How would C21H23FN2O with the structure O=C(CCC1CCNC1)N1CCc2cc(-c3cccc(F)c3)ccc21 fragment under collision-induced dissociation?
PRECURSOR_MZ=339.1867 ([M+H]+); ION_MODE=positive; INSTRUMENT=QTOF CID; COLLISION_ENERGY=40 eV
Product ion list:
BIG PEAKS, above 30% of base peak:
82.0660 [C5H8N+]	126.0919 [C7H12NO+]
MID-SIZE PEAKS, 5-30%:
212.0877 [C14H11FN+]	214.1035 [C14H13FN+]
SMALL PEAKS, below 5%:
80.0503	98.0969 [C6H12N+]	108.0812 [C7H10N+]	252.1191 [C17H15FN+]
